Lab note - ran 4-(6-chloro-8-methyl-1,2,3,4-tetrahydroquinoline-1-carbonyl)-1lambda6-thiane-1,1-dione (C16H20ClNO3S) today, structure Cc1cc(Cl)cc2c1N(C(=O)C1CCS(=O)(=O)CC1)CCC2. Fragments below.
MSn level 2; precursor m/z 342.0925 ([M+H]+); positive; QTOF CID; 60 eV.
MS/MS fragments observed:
s (> 30 %): 154.0424 133.0325 67.0545
m (5–30 %): 181.0657 180.0582 147.1045 146.0969 145.0897 144.0810 130.0657 65.0390
CCS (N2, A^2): 174.8
